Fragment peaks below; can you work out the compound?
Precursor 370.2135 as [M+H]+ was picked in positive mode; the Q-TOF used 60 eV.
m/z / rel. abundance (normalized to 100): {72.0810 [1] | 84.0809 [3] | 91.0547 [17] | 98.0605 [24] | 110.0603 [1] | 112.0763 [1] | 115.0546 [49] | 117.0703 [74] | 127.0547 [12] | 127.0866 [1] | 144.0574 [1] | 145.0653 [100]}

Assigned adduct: [M+H]+. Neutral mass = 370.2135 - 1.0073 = 369.2062 Da.
Elemental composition C21H27N3O3 (+2.7 ppm, RDBE 10), picked from 44 formulas within 10 ppm.
My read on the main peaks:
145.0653 C10H9O+, loss of C11H19N3O2
117.0703 C9H9+, loss of C12H19N3O3
115.0546 C9H7+, loss of C12H21N3O3
98.0605 C5H8NO+, loss of C16H20N2O2
91.0547 C7H7+, loss of C14H21N3O3
Substructures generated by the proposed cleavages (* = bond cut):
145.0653 *C(C)c1cc2ccccc2o1
98.0605 *C(=O)N1CCCC1
Verdict: CC(NC(=O)C1CCCN(C(=O)N2CCCC2)C1)c1cc2ccccc2o1 (formula C21H27N3O3).
